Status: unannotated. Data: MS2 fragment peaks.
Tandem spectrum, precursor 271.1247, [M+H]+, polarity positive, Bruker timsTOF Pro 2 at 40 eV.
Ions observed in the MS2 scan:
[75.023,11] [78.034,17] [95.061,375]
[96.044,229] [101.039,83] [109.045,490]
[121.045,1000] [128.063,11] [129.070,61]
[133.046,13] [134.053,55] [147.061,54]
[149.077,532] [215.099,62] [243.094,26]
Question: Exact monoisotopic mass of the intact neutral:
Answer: 270.1168
Question: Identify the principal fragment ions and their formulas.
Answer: 149.077 C10H10F+, 121.045 C8H6F+, 109.045 C7H6F+, 96.044 C5H6NO+, 95.061 C5H7N2+
Question: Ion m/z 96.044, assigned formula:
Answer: C5H6NO+
Question: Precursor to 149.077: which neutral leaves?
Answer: C6H6N2O
Question: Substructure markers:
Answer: 109.045 = fluorobenzyl
Question: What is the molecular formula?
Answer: C16H15FN2O
Question: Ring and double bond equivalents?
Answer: 10
Question: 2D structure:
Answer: O=C(Nc1ccncc1)C1(c2ccc(F)cc2)CCC1
